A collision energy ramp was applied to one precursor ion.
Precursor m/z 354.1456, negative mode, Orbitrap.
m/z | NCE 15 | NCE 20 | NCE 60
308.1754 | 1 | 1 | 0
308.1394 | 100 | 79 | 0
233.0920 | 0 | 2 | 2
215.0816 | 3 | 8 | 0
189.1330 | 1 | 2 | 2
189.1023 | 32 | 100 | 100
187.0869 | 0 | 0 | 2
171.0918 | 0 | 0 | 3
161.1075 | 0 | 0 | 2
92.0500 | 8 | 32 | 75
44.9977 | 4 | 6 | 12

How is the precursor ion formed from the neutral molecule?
[M+HCOO]-
Can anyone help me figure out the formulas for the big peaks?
308.1394 C18H18N3O2-; 92.0500 C6H6N-
Give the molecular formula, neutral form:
C18H19N3O2
Putative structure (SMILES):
Cc1ccc(NC(=O)Nc2ccccc2)cc1N1CCCC1=O
